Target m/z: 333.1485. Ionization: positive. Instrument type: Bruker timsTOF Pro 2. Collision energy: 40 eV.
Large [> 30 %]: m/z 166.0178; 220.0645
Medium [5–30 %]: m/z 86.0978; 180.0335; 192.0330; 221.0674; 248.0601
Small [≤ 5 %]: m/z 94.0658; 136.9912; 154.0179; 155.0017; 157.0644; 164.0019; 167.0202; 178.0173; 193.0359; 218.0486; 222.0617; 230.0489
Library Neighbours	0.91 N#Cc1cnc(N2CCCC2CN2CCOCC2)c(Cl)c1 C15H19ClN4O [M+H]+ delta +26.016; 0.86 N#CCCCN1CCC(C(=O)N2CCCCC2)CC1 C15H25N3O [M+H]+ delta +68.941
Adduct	[M+H]+
Neutral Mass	332.1404
Formula	C17H21ClN4O
Smiles	N#Cc1nc(N2CCC(C(=O)N3CCCCC3)CC2)ccc1Cl
